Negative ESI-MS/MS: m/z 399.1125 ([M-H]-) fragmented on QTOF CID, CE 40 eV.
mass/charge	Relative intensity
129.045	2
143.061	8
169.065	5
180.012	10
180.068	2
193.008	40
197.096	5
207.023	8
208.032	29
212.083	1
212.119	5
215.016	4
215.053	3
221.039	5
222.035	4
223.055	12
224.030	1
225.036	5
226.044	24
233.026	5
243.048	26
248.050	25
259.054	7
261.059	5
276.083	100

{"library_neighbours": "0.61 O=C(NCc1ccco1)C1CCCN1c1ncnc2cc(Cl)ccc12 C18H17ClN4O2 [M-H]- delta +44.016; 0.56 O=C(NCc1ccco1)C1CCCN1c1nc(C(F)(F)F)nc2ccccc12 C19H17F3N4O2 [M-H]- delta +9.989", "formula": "C19H20N4O4S", "precursor_ion": "C19H19N4O4S-", "groups": "amide; sulfone; benzene ring; pyrrolidine; furan; pyrimidine", "smiles": "c1(N2CCCC2C(=O)NCc2ccco2)ncnc2ccc(S(C)(=O)=O)cc12"}
